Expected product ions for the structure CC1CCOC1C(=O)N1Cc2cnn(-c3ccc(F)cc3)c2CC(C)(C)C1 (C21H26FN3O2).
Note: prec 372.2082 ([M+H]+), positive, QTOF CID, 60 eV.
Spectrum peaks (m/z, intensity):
<peaks>
#1 85.065	70 C5H9O+
#2 115.054	22
#3 135.052	34
#4 146.045	16
#5 148.056	38
#6 161.063	23
#7 162.072	100
#8 169.076	18 C11H9N2+
#9 172.056	40 C11H7FN+
#10 174.059	60 C10H7FN2+
#11 188.074	17 C11H9FN2+
#12 189.083	60 C11H10FN2+
</peaks>
CCS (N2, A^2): 189.1
